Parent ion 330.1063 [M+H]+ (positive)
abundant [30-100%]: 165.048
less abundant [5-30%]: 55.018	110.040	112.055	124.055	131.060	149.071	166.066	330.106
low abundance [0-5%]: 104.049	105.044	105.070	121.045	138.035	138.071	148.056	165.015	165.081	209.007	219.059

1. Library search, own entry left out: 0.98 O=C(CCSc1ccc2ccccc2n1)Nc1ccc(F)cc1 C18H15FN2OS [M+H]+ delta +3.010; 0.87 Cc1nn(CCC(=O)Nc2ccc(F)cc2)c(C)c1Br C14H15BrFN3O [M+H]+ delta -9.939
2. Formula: C17H16FN3OS
3. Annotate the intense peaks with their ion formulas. 166.066 C9H9FNO+, 165.048 C8H9N2S+, 55.018 C3H3O+
4. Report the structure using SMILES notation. Cc1cc(C)c(C#N)c(SCCC(=O)Nc2ccc(F)cc2)n1
5. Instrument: Orbitrap ID-X
6. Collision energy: merged NCE 15/20/30/60
